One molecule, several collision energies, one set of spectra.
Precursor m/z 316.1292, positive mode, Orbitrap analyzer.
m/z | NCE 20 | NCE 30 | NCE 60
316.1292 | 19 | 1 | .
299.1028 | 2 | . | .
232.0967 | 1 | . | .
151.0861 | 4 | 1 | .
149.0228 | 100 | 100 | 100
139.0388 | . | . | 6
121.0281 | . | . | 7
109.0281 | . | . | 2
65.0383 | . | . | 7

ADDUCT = [M+H]+
FORMULA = C16H17N3O4
SMILES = Nc1cc(C2CCN(C(=O)c3ccc4c(c3)OCO4)CC2)no1
NAME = 3-[1-(2H-1,3-BENZODIOXOLE-5-CARBONYL)PIPERIDIN-4-YL]-1,2-OXAZOL-5-AMINE
